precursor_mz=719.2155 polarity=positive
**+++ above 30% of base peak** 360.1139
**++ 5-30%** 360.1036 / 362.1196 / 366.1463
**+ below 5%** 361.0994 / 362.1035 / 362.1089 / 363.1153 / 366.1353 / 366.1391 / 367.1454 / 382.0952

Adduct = [2M+H]+
Formula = C16H17N5O3S
Instrument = Bruker timsTOF Pro 2
Collision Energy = 20 eV
Ccs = 252.4
